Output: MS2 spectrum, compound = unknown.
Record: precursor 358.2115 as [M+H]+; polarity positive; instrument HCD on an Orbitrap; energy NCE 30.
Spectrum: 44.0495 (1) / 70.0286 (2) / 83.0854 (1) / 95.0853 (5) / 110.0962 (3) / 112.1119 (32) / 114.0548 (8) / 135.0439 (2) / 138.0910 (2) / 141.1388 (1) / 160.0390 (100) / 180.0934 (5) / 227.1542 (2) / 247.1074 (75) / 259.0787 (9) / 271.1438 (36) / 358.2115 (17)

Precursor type [M+H]+; M(neutral) = 358.2115 - 1.0073 = 357.2042 Da.
19 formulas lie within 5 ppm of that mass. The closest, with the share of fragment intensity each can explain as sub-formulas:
C10H25F2N9O3 -1.7 ppm, 57%
C20H27N3O3 -2.9 ppm, 96%
C11H29FN7O3P -3.2 ppm, 58%
C12H29ClFN7O2 -3.7 ppm, 51%
Top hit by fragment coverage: C20H27N3O3 [-2.9 ppm, RDBE 9]
Working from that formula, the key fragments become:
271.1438 C16H19N2O2+, loss of morpholine (C4H9NO)
247.1074 C13H15N2O3+, loss of C7H13N
160.0390 C9H6NO2+, loss of C11H22N2O
114.0548 C5H8NO2+, loss of C15H20N2O
112.1119 C7H14N+, loss of C13H14N2O3
110.0962 C7H12N+, loss of C13H16N2O3
95.0853 C7H11+, loss of C13H17N3O3
Fragmentation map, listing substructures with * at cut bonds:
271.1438 *C(=O)c1ccc(NC(=O)N2CCC(C3CC3)C2)c(C)c1
247.1074 *C(=O)Nc1ccc(C(=O)N2CCOCC2)cc1C
160.0390 *C(=O)Nc1ccc(C(*)=O)cc1C
114.0548 *C(=O)N1CCOCC1
The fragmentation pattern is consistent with C1COCCN1C(=O)c1ccc(NC(=O)N2CCC(C3CC3)C2)c(C)c1, formula C20H27N3O3.
